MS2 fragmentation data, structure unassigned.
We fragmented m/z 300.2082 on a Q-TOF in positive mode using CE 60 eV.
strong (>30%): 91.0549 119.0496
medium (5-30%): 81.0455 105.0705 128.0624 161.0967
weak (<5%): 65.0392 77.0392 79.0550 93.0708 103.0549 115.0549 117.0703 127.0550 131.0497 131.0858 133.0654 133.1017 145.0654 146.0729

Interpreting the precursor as [M+H]+ gives M = 300.2082 - 1.0073, i.e. 299.2009 Da.
Q: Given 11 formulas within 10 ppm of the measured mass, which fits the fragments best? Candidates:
C15H26FN3O2 +0.1 ppm, 65%
C16H30NO2P -1.6 ppm, 63%
C18H25N3O +3.9 ppm, 100%
C11H22FN9 +9.0 ppm, 71%
Fragments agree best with C18H25N3O, which has 8 rings plus double bonds and a +3.9 ppm error.
What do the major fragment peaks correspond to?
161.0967 C11H13O+, loss of C7H13N3
128.0624 C10H8+, loss of C8H18N3O
119.0496 C8H7O+, loss of C10H19N3
105.0705 C8H9+, loss of C10H17N3O
91.0549 C7H7+, loss of C11H19N3O; benzyl/tropylium
81.0455 C4H5N2+, loss of C14H21NO
77.0392 C6H5+, loss of C12H21N3O; phenyl
Each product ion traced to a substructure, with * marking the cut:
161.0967 *Cc1cccc2c1OC(C)(C)C2
We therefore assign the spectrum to CCn1nccc1CN(C)Cc1cccc2c1OC(C)(C)C2, a compound of formula C18H25N3O.
